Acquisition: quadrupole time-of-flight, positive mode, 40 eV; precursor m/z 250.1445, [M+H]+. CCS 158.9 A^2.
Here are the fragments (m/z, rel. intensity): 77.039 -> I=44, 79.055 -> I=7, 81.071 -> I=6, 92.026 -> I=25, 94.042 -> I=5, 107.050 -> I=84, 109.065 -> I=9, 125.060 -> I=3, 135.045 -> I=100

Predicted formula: C14H19NO3. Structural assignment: COc1cccc(C(=O)NC2CCCC2CO)c1.
